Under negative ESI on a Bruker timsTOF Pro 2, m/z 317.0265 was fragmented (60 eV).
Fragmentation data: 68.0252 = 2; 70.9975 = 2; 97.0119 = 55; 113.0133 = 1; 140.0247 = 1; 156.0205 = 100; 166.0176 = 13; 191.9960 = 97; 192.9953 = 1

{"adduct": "[M-H]-", "formula": "C14H11ClN4OS", "smiles": "Cc1ccc(C(=O)Nc2cc(Cl)ccc2-n2cncn2)s1"}
